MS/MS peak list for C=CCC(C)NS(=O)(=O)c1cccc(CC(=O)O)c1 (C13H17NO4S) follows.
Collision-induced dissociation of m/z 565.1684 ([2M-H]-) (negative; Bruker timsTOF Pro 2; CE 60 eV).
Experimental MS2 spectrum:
**big peaks** 148.0434 [C5H10NO2S-] 154.0093 [C7H6O2S-] 170.0281 [C7H8NO2S-] 238.0911 [C12H16NO2S-]
**mid-size peaks** 196.0445 [C9H10NO2S-] 236.0752 [C12H14NO2S-]
**small peaks** 64.9708 [HO2S-] 82.0663 [C5H8N-] 90.0473 [C7H6-]
CCS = 220.5
